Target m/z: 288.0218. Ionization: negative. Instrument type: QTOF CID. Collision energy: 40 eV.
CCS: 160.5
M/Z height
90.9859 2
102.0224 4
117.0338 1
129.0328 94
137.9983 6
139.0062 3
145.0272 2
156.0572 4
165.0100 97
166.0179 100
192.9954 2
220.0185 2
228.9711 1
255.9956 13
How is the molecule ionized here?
[M-H]-
Loss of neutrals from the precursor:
CH4O (methanol) to 255.9956
What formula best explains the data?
C10H12ClN3O3S
Propose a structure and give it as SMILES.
COCCS(=O)(=O)Nc1ccc2[nH]ncc2c1Cl
